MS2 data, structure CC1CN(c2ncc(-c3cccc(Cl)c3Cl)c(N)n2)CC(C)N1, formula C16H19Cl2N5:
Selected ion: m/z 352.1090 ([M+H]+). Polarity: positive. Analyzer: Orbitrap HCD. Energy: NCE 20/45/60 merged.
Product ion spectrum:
56.049 [6];
58.065 [13];
98.096 [6];
184.074 [4];
212.998 [3];
218.036 [12];
219.044 [39];
237.994 [4];
254.012 [9];
255.020 [7];
267.020 [4];
279.021 [5];
295.052 [100];
335.083 [4];
352.109 [53]
